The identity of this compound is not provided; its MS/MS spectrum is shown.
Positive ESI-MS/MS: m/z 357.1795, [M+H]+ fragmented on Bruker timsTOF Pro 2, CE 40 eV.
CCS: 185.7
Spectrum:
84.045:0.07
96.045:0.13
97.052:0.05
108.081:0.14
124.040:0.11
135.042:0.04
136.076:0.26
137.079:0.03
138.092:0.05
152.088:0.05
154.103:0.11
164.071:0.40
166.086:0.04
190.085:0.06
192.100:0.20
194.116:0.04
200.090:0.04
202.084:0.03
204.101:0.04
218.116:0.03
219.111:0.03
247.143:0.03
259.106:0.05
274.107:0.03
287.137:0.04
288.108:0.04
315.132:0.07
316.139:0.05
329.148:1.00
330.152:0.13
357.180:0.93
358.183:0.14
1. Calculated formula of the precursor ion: C18H24F3N2O2+
2. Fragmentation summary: 329.148 C16H20F3N2O2+, 192.100 C9H13F3N+, 164.071 C9H10NO2+, 108.081 C7H10N+, 96.045 C5H6NO+
3. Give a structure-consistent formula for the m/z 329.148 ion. C16H20F3N2O2+
4. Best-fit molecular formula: C18H23F3N2O2
5. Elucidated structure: Cc1nc(CC2CC2)oc1C(=O)N1CCC(C(F)(F)F)C2(CCC2)C1
